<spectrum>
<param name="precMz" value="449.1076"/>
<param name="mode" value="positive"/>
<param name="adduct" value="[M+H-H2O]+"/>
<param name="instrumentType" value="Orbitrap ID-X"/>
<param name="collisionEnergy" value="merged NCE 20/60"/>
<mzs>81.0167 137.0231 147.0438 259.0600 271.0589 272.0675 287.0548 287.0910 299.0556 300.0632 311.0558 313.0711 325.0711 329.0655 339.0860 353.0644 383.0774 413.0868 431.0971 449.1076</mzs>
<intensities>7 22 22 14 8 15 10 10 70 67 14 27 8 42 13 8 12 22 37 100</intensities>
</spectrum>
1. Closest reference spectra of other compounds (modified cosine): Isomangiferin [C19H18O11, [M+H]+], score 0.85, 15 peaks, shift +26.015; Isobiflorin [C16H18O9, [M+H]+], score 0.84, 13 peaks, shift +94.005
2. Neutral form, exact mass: 466.1111
3. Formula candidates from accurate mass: C21H22O12 (-0.5 ppm), C24H20FN2O5P (+3.2 ppm), C12H20F5N8O2PS (+4.5 ppm); 195 CHNOPSFCl formulas within 5 ppm
4. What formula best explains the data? C21H22O12
5. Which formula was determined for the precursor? C21H21O11+
6. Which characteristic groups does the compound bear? carboxylic acid, ester, phenol, alcohol, methoxy, glycoside, benzene ring
7. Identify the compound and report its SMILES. COc1cc(C(=O)O)ccc1OC1OC(COC(=O)c2ccc(O)c(O)c2)C(O)C(O)C1O
